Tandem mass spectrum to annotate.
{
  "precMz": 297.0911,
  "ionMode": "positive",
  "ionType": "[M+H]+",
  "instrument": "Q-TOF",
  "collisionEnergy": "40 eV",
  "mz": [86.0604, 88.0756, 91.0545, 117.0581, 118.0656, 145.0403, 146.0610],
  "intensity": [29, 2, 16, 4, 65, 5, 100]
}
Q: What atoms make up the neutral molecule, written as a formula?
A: C13H16N2O4S
Q: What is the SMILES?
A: O=C1NCCc2ccc(S(=O)(=O)N3CCOCC3)cc21
Q: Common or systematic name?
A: 7-(morpholine-4-sulfonyl)-1,2,3,4-tetrahydroisoquinolin-1-one
